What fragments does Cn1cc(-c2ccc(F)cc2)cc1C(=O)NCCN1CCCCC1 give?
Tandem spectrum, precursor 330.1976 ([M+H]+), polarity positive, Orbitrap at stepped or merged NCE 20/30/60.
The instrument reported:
86.0962 (23) "C5H12N+" | 112.1117 (59) "C7H14N+" | 121.0647 (38) | 147.0604 (27)
155.1178 (141) "C8H15N2O+" | 174.0712 (93) "C11H9FN+" | 201.0822 (28) "C12H10FN2+" | 202.0661 (905) "C12H9FNO+"
245.1089 (999) "C14H14FN2O+" | 330.1974 (551) "C19H25FN3O+"
